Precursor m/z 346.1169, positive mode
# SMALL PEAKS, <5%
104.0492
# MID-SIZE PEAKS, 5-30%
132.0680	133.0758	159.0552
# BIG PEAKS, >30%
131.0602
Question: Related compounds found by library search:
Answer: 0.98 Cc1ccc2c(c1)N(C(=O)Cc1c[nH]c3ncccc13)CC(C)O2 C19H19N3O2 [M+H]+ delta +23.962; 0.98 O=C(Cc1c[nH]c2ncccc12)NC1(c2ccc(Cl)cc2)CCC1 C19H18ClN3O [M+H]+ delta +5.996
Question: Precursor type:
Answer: [M+H]+
Question: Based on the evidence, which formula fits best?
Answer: C18H14F3N3O
Question: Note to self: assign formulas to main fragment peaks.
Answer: 159.0552 C9H7N2O+; 132.0680 C8H8N2+; 131.0602 C8H7N2+
Question: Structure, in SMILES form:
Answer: O=C(Cc1c[nH]c2ncccc12)N1CCc2c1cccc2C(F)(F)F
Question: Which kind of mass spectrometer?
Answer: Orbitrap ID-X
Question: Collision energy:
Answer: 60% (normalized)
